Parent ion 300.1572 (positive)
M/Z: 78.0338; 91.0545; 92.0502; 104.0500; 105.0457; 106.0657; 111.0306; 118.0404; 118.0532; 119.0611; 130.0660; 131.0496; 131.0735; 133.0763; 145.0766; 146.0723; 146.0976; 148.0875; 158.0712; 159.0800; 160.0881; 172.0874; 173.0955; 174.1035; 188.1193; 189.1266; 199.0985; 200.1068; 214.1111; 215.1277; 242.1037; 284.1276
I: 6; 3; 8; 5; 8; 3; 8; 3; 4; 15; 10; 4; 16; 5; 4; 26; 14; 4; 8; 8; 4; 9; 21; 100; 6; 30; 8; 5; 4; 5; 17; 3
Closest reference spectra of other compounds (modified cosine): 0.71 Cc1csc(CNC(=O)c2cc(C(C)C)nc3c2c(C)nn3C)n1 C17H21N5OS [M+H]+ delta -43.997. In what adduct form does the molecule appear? [M+H]+. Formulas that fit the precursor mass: C14H17N7O (+1.6 ppm), C8H19F2N7O3 (-6.1 ppm), C9H23FN5O3P (-7.8 ppm); 26 CHNOPSFCl formulas within 10 ppm. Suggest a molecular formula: C14H17N7O. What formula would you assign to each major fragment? 199.0985 C11H11N4+; 188.1193 C11H14N3+; 174.1035 C10H12N3+; 172.0874 C10H10N3+; 158.0712 C9H8N3+; 148.0875 C8H10N3+; 146.0723 C8H8N3+; 111.0306 C3H3N4O+. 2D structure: Cc1nn(C)c2nc(C(C)C)cc(C(=O)Nc3nnc[nH]3)c12. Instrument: Bruker timsTOF Pro 2. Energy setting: 60 eV. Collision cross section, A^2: 173.7.
